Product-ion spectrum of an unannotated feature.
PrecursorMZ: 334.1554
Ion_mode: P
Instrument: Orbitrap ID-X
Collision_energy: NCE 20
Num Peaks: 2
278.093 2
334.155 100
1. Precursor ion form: [M+H]+
2. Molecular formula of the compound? C20H19N3O2
3. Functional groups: benzene ring; pyridine; imidazole
4. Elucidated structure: CCCCn1c(=O)c(-c2nc3ccccc3[nH]2)c(O)c2ccccc21
